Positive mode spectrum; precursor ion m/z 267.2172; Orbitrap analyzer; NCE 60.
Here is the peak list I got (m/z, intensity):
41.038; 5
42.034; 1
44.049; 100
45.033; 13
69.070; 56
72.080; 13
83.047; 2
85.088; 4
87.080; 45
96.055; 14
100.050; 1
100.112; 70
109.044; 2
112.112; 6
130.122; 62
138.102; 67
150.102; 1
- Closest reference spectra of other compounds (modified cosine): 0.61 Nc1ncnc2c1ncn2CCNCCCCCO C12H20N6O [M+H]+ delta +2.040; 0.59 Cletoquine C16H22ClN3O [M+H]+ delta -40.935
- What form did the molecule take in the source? [M+H]+
- So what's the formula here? C14H26N4O
- Which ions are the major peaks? 138.102 C7H12N3+; 100.112 C6H14N+; 44.049 C2H6N+
- Inferred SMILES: CC(N(C)Cc1nnc2n1CCCCC2)C(C)(C)O
